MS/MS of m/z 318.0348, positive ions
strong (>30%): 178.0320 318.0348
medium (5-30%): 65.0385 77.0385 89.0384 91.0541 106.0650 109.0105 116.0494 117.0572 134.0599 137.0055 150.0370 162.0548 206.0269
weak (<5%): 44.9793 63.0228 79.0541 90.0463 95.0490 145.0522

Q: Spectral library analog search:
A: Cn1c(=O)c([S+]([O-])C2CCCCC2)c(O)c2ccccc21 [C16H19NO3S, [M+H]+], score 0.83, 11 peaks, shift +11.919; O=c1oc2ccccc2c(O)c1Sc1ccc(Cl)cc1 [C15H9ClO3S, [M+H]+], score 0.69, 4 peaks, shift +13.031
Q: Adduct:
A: [M+H]+
Q: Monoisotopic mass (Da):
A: 317.0277
Q: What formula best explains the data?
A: C16H12ClNO2S
Q: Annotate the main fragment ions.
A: 206.0269 C10H8NO2S+, 178.0320 C9H8NOS+, 150.0370 C8H8NS+
Q: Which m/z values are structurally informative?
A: 77.0385 = phenyl
Q: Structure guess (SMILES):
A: Cn1c(=O)c(Sc2ccc(Cl)cc2)c(O)c2ccccc21
Q: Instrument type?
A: Orbitrap ID-X, MSn scans merged into one pseudo-MS2
Q: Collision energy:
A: NCE 20/40/45/60 merged
